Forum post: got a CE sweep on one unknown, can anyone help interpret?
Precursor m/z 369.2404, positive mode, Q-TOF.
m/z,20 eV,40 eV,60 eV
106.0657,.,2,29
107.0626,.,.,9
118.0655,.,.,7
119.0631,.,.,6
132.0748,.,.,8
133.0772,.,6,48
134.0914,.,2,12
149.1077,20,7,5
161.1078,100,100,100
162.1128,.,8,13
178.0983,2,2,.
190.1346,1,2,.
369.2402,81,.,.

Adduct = [M+H]+
Fragments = 161.1078 C10H13N2+, 149.1077 C9H13N2+, 133.0772 C8H9N2+, 106.0657 C7H8N+
Formula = C20H28N6O
Smiles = CN1C(=O)CC(CNCc2ccc(N3CCCC3)nc2)C1c1cnn(C)c1
